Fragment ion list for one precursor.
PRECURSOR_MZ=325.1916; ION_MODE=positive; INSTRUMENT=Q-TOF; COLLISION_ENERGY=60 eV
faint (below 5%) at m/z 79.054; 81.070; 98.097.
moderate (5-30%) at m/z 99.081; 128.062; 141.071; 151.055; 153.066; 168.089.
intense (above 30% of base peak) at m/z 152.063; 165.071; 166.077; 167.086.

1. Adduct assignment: [M+H]+
2. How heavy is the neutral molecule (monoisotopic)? 324.1838
3. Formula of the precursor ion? C20H25N2O2+
4. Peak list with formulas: 167.086 C13H11+, 165.071 C13H9+, 99.081 C6H11O+
5. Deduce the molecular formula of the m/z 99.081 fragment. C6H11O+
6. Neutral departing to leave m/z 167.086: C7H14N2O2
7. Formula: C20H24N2O2
8. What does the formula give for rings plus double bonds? 10
9. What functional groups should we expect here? urea; benzene ring
10. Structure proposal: C1(C(C)NC(=O)NC(c2ccccc2)c2ccccc2)CCCO1
